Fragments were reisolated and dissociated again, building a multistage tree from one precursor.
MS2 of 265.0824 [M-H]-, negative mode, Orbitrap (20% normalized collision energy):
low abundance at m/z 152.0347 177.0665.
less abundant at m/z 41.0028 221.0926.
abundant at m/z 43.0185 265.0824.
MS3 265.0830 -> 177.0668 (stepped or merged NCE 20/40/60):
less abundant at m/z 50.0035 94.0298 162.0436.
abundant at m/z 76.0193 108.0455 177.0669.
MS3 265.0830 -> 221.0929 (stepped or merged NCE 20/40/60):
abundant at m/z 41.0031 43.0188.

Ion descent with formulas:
C12H13N2O5- -(C3H4O3)-> C9H9N2O2-
C12H13N2O5- -(CO2)-> C11H13N2O3-
FORMULA	C12H14N2O5
SMILES	COc1ccc(C(=O)N2CCOC(C(=O)O)C2)cn1
